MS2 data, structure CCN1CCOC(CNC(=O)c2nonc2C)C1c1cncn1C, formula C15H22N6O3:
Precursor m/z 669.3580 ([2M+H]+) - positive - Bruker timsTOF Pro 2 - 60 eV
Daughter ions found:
83.060 / 76, 84.082 / 4, 97.074 / 5, 126.091 / 100, 127.098 / 4, 265.108 / 5,
294.155 / 7, 335.182 / 40
CCS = 246.4
